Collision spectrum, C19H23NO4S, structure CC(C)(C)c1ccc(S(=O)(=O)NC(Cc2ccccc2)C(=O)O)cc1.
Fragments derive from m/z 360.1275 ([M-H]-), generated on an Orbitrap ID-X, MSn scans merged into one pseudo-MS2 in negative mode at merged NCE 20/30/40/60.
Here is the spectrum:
{"mz": 63.962, "i": 0.35}
{"mz": 78.973, "i": 0.05}
{"mz": 132.081, "i": 0.04}
{"mz": 148.113, "i": 0.09}
{"mz": 149.097, "i": 0.05}
{"mz": 197.063, "i": 1.00}
{"mz": 212.074, "i": 0.32}
{"mz": 360.125, "i": 0.25}
